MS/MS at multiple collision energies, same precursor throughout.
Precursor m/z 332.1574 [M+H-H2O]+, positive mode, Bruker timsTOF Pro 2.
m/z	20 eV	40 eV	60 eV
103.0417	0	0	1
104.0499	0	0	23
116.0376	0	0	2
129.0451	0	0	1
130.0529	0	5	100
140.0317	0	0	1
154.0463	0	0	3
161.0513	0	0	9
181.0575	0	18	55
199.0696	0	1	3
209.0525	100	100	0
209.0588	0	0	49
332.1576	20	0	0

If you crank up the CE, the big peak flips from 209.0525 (C10H7F2N2O+) to 130.0529 (C8H6N2+).
{"fragments": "209.0588 C12H7N3O+, 209.0525 C10H7F2N2O+, 181.0575 C9H7F2N2+, 130.0529 C8H6N2+, 104.0499 C7H6N+", "formula": "C18H21F2N3O2", "smiles": "n1c(C(F)F)n(C)c2ccc(C(=O)N3CCCC(O)(C4CC4)C3)cc12", "name": "3-cyclopropyl-1-[2-(difluoromethyl)-1-methyl-1H-1,3-benzodiazole-5-carbonyl]piperidin-3-ol"}
